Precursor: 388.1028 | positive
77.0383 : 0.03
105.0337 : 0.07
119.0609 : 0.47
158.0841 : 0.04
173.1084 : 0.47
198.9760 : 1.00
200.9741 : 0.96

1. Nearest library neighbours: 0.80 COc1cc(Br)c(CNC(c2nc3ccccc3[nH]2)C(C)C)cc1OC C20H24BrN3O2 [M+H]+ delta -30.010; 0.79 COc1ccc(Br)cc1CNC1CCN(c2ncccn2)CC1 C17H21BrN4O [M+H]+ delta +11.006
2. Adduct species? [M+H]+
3. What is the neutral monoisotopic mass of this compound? 387.0946
4. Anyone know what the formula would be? C19H22BrN3O
5. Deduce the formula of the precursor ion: C19H23BrN3O+
6. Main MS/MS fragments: 198.9760 C8H8BrO+; 173.1084 C11H13N2+; 119.0609 C7H7N2+
7. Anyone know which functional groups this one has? methoxy, secondary amine, benzene ring, imidazole, aryl bromide
8. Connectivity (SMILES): COc1ccc(CNC(c2nc3ccccc3[nH]2)C(C)C)cc1Br
9. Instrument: Bruker timsTOF Pro 2
10. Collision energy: 40 eV
11. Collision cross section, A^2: 176.8
